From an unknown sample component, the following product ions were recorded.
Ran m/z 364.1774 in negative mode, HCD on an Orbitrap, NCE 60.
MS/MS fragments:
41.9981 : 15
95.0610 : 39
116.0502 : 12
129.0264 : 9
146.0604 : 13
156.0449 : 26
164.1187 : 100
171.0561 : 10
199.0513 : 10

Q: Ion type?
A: [M-H]-
Q: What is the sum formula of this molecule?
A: C20H23N5O2
Q: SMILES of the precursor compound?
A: Cc1cc(C2CCCN(C(=O)Cn3cc(C(N)=O)c4ccccc43)C2)n[nH]1
